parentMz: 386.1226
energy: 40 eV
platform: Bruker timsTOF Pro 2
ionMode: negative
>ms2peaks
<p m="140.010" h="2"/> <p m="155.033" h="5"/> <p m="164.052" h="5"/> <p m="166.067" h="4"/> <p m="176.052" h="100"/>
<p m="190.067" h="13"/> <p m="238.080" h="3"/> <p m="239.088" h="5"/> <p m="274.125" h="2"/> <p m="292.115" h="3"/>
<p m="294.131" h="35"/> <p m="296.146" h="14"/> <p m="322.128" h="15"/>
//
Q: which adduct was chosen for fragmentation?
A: [M-H]-
Q: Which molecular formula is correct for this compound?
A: C21H22FNO3S
Q: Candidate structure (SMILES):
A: CSCc1cc(C(=O)N2CCC(C(=O)O)(c3ccccc3)CC2)ccc1F
